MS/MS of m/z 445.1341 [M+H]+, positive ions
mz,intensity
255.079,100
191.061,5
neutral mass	444.1268
formula	C21H21FN4O4S
rdbe	13
smiles	CN(C)S(=O)(=O)c1ccc(C(=O)NCCOc2ccc(-c3ccc(F)cc3)nn2)cc1
instrument	Orbitrap ID-X
collision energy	15% (normalized)
